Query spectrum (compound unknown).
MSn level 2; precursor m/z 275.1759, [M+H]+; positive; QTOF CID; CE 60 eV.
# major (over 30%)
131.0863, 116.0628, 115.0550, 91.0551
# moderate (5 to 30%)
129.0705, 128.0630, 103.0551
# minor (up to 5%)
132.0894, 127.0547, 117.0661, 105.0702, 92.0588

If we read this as [M+H]+, the neutral should be 275.1759 - 1.0073 = 274.1686 Da.
A 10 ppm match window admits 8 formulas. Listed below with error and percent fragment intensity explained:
C9H22N8S -0.7 ppm, 31%
C16H22N2O2 +1.8 ppm, 100%
C13H23FN2O3 -2.4 ppm, 4%
C9H19FN8O +7.4 ppm, 82%
Given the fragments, C16H22N2O2 is the most plausible formula (+1.8 ppm; RDBE 7).
Fragment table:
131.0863 C10H11+, loss of C6H12N2O2
129.0705 C10H9+, loss of C6H14N2O2
128.0630 C10H8+, loss of C6H15N2O2
116.0628 C9H8+, loss of C7H15N2O2
115.0550 C9H7+, loss of C7H16N2O2
103.0551 C8H7+, loss of C8H16N2O2
91.0551 C7H7+, loss of C9H16N2O2; benzyl/tropylium
In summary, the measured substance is CC1OCCN(Cc2ccc3c(c2)CCC3)C1C(N)=O, of composition C16H22N2O2.
